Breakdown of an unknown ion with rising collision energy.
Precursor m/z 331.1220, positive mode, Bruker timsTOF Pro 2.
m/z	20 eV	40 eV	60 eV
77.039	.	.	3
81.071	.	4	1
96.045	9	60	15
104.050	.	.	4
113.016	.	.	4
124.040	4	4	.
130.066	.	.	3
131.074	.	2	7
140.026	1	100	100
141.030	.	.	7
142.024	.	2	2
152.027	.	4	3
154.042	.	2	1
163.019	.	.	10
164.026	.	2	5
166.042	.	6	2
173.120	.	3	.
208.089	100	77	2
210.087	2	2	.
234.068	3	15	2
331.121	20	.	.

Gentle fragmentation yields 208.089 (C12H15ClN+) as the main ion, while stronger fragmentation makes 140.026 (C7H7ClN+) the main ion.
ADDUCT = [M+H]+
FRAGMENTS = 234.068 C13H13ClNO+, 208.089 C12H15ClN+, 140.026 C7H7ClN+, 96.045 C5H6NO+
FORMULA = C18H19ClN2O2
SMILES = Cc1cc(CC(=O)N2CC3(CCCC3)c3cccc(Cl)c32)no1
